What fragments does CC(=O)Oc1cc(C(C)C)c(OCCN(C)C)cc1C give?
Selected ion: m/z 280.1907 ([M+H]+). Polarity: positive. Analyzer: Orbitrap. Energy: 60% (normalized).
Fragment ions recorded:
Tall: 72.081
Medium: 42.034	44.049	70.065
Short: 45.057	56.049	57.057
